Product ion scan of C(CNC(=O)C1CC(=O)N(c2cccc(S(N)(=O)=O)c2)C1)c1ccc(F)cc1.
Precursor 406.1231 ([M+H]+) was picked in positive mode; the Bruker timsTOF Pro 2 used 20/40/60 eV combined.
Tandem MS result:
123.061 31
183.061 13
185.039 68
197.076 35
198.084 69
211.080 55
222.088 32
226.103 89
280.114 16
308.108 13
325.135 81
406.124 100
